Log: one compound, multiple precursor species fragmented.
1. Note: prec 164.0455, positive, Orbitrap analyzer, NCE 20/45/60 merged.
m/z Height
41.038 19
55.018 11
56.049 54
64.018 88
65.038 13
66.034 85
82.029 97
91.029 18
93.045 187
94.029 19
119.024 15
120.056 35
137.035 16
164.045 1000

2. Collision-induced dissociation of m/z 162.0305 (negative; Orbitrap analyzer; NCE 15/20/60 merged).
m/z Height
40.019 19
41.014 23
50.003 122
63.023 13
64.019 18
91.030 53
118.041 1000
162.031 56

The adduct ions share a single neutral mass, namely 163.0382 from 164.0455 as [M+H]+, 163.0378 from 162.0305 as [M-H]-.
Question: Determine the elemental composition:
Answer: C7H5N3O2
Question: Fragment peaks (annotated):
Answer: from the [M-H]- precursor, 118.041 C6H4N3-
Question: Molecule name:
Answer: [1,2,4]TRIAZOLO[4,3-A]PYRIDINE-5-CARBOXYLIC ACID
Question: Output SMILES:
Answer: O=C(O)c1cccc2nncn12
